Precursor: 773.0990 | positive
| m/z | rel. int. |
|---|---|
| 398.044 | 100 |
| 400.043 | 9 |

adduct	[2M+Na]+
formula	C15H18ClNO6S
instrument	Bruker timsTOF Pro 2
collision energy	60 eV
ccs	263.6
